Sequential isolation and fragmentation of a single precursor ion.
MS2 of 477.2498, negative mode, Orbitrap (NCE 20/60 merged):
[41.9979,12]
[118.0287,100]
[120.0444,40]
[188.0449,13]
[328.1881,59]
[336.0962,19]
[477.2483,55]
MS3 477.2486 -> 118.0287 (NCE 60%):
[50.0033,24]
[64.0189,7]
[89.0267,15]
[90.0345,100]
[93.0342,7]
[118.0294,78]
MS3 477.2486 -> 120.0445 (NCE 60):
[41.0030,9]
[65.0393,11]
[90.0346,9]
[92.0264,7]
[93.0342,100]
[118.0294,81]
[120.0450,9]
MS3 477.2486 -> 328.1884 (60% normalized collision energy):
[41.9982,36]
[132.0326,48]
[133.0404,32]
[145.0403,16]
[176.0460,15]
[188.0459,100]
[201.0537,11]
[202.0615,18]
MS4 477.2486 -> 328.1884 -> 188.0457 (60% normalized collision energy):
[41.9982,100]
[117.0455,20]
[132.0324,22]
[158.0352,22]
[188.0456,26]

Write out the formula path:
C27H33N4O4- -(C9H9O2)-> C18H24N4O2- -(C9H18N)-> C9H6N3O2-
1. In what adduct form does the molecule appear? [M-H]-
2. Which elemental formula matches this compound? C27H34N4O4
3. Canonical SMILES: CCC1CCCCN1CCCNC(=O)c1ccc2c(=O)n(Cc3ccc(OC)cc3)c(=O)[nH]c2c1
